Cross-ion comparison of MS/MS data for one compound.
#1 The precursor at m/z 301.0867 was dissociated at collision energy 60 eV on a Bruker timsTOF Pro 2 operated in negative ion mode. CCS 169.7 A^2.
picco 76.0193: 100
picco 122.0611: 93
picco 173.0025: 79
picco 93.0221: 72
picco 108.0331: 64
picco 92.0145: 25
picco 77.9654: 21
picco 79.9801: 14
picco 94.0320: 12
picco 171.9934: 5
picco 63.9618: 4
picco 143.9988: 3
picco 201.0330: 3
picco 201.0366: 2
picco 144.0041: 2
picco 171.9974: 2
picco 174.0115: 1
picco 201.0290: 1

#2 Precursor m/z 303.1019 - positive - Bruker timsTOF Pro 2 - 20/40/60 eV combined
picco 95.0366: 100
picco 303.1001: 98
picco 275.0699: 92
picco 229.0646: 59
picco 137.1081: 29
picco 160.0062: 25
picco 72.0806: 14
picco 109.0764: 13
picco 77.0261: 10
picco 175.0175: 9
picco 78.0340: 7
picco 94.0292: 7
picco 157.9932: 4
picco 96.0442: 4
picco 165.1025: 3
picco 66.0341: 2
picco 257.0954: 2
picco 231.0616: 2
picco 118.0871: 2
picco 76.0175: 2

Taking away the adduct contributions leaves 302.0940 from 301.0867 as [M-H]-; 302.0946 from 303.1019 as [M+H]+.
Formula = C12H18N2O5S
Fragments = from the [M-H]- precursor, 173.0025 C5H5N2O3S-; 122.0611 C7H8NO-; 93.0221 C5H3NO-; 92.0145 C5H2NO-; 76.0193 C5H2N-
Name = (2S)-2-(6-ethoxypyridine-3-sulfonamido)-3-methylbutanoic acid
Smiles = CCOc1ccc(S(=O)(=O)NC(C(=O)O)C(C)C)cn1
